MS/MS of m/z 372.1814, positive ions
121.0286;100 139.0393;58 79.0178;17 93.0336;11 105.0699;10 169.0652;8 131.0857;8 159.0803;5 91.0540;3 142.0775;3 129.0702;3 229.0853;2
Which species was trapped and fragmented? [M+H]+
Which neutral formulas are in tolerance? C21H25NO5 (+2.3 ppm), C19H30FNOS2 (-3.1 ppm), C15H26N5O4P (+5.1 ppm), C14H30FN3O3S2 (+7.7 ppm); 58 CHNOPSFCl formulas within 10 ppm
Which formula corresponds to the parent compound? C21H25NO5
Assign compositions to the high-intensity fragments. 139.0393 C7H7O3+, 121.0286 C7H5O2+, 105.0699 C8H9+, 93.0336 C6H5O+, 79.0178 C5H3O+
How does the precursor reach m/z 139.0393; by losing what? C14H19NO2
Class-specific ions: 91.0540 = benzyl/tropylium
What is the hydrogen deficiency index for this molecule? 10
Proposed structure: Cc1ccc(C2OCCCC2C(=O)N(C)Cc2cc(C(=O)O)c(C)o2)cc1
Any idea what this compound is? 2-methyl-5-({N-methyl-1-[2-(4-methylphenyl)oxan-3-yl]formamido}methyl)furan-3-carboxylic acid
Instrument: Bruker timsTOF Pro 2
Collision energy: 60 eV
CCS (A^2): 184.7
